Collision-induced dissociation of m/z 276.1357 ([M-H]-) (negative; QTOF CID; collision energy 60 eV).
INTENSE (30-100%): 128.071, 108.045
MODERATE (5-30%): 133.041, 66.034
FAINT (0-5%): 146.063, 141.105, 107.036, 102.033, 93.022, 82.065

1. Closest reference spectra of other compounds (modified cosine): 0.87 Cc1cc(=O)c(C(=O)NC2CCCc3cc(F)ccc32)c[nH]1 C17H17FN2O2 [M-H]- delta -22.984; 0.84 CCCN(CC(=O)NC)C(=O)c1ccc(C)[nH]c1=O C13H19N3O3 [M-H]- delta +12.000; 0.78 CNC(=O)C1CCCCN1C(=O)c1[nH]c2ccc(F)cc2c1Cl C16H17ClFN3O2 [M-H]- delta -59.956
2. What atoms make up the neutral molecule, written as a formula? C14H19N3O3
3. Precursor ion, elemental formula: C14H18N3O3-
4. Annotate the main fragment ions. 133.041 C7H5N2O-, 108.045 C6H6NO-, 66.034 C4H4N-
5. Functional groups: amide; pyridine; piperidine
6. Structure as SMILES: CNC(=O)C1CCCCN1C(=O)c1ccc(C)[nH]c1=O
7. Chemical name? N-methyl-1-(6-methyl-2-oxo-1,2-dihydropyridine-3-carbonyl)piperidine-2-carboxamide
